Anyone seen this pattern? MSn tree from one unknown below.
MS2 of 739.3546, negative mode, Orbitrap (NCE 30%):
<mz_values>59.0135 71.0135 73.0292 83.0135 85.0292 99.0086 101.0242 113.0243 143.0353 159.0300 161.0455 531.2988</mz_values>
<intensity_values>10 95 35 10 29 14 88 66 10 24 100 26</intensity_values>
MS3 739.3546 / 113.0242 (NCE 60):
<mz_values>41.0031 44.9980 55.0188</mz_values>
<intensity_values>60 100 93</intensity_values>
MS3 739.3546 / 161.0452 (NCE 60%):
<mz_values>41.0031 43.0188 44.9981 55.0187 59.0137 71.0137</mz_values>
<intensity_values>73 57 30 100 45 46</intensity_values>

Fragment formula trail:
C37H55O15-, minus C32H50O12 gives C5H5O3-
C37H55O15-, minus C31H46O10 gives C6H9O5-
Question: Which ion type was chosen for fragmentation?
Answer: [M+HCOO]-
Question: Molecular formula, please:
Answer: C36H54O13
Question: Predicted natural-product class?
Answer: Terpenoids; Steroids; Cardenolides
Question: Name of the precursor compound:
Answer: Boivinide c
Question: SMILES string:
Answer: COC1CC(OC2CCC3(C=O)C(CCC4C3CCC3(C)C(C5=CC(=O)OC5)CCC43O)C2)OC(C)C1OC1OC(CO)C(O)C(O)C1O
Question: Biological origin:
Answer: Strophanthus boivinii
